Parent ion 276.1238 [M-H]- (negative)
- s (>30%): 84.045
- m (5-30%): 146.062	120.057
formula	C15H19NO4
precursor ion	C15H18NO4-
fragments	146.062 C9H8NO-, 120.057 C8H8O-, 84.045 C4H6NO-
smiles	COc1cc(CCNC(=O)C2(C(=O)O)CC2)ccc1C
instrument	Bruker timsTOF Pro 2
collision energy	60 eV
ccs	167.9
